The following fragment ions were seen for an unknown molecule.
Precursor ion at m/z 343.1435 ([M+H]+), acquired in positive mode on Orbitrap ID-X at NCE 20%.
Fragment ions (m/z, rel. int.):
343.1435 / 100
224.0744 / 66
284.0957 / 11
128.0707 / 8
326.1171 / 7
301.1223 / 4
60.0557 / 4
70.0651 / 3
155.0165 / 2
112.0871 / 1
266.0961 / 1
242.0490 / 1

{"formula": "C14H22N4O4S", "smiles": "COC(=O)C(CCCN=C(N)N)NS(=O)(=O)c1ccc(C)cc1", "name": "Tame"}
